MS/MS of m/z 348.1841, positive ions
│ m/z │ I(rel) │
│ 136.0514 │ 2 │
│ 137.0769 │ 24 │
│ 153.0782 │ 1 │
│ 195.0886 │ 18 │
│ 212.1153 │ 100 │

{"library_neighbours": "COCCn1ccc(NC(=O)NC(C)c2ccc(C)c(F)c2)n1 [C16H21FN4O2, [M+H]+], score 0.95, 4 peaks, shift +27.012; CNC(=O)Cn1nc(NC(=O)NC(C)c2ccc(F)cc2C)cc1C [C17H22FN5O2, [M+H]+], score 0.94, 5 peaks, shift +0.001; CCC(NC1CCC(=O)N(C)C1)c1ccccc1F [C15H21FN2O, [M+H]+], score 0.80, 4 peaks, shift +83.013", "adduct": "[M+H]+", "formula": "C17H22FN5O2", "fragments": "212.1153 C8H14N5O2+; 195.0886 C8H11N4O2+; 137.0769 C9H10F+", "smiles": "N(C(=O)Nc1cc(C)n(CC(=O)NC)n1)C(C)c1ccc(C)c(F)c1", "instrument": "Bruker timsTOF Pro 2", "collision_energy": "20 eV", "ccs": "187.9"}
